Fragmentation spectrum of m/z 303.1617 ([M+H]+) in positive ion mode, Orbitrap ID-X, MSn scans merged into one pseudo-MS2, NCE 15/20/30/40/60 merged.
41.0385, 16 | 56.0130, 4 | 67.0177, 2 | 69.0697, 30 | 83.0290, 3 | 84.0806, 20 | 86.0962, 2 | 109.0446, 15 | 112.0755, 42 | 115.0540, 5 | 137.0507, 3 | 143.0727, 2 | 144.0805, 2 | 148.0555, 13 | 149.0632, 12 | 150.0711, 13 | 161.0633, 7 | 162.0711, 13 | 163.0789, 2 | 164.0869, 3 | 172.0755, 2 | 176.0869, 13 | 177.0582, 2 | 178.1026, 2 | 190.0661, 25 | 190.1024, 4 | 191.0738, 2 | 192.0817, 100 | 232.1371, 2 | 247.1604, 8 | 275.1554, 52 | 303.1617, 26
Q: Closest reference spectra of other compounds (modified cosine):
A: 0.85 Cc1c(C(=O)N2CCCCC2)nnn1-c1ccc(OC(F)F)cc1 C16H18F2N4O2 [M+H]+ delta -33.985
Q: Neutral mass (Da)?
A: 302.1543
Q: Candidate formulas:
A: C16H19FN4O (+0.4 ppm), C18H23ClN2 (-1.8 ppm), C16H27FS2 (+2.0 ppm), C19H18N4 (+4.2 ppm); 11 CHNOPSFCl formulas within 5 ppm
Q: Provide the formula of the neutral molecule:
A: C16H19FN4O
Q: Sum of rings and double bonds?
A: 9
Q: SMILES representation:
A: Cc1c(F)cccc1-n1nnc(C(=O)N2CCCCC2)c1C
Q: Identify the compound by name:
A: (1-(3-fluoro-2-methylphenyl)-5-methyl-1H-1,2,3-triazol-4-yl)(piperidin-1-yl)methanone
